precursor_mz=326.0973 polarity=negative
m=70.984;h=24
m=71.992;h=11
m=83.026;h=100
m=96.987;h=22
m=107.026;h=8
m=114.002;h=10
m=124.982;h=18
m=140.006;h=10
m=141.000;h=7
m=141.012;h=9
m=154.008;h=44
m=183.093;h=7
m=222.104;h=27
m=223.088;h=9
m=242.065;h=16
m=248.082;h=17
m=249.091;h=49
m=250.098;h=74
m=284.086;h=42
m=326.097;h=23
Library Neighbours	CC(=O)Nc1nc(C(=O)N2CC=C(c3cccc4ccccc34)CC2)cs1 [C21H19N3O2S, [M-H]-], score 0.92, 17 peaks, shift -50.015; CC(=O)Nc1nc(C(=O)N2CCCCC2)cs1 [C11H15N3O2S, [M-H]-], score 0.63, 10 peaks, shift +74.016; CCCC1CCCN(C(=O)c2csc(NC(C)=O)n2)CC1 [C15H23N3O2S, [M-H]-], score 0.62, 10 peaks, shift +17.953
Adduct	[M-H]-
Candidate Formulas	C17H17N3O2S (+1.3 ppm), C8H17F4N3O6 (-2.4 ppm), C12H18ClN7S (+3.9 ppm), C10H20ClFN5O2P (+5.7 ppm); 56 CHNOPSFCl formulas within 10 ppm
Formula	C17H17N3O2S
Rdbe	11
Smiles	CC(=O)Nc1nc(C(=O)N2CC=C(c3ccccc3)CC2)cs1
Instrument	Bruker timsTOF Pro 2
Collision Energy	40 eV
Ccs	187.1
